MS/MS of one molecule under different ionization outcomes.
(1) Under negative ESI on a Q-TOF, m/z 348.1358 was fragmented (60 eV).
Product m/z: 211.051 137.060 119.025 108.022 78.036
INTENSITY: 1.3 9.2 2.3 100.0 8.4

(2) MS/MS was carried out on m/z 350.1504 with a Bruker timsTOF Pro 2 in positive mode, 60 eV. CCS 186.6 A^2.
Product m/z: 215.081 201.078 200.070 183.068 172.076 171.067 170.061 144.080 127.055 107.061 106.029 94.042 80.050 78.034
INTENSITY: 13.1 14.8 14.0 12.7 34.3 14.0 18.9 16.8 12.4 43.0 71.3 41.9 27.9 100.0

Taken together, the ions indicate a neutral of 349.1431 from 348.1358 as [M-H]-; 349.1431 from 350.1504 as [M+H]+.
formula: C20H19N3O3
fragments: from the [M+H]+ precursor, 172.076 C11H10NO+, 107.061 C6H7N2+, 106.029 C6H4NO+, 80.050 C5H6N+, 78.034 C5H4N+
smiles: c1cc(CNC(=O)c2ccncc2)cc(Oc2ccc(OCC)cc2)n1
name: N-{[2-(4-ethoxyphenoxy)pyridin-4-yl]methyl}pyridine-4-carboxamide
